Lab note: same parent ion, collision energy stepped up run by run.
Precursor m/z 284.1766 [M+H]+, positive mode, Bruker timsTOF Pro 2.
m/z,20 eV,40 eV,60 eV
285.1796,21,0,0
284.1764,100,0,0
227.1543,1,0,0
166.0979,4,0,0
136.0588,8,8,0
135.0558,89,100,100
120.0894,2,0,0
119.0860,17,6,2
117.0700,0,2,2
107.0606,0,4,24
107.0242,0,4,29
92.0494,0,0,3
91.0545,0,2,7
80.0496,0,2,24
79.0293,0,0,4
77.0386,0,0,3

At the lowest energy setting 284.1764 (C17H22N3O+) is the base peak; at the highest, 135.0558 (C7H7N2O+) is.
Fragments: 135.0558 C7H7N2O+, 119.0860 C9H11+, 107.0606 C6H7N2+, 107.0242 C5H3N2O+
Formula: C17H21N3O
Smiles: Cc1ccccc1CCN(C)C(=O)c1cn2c(n1)CCC2
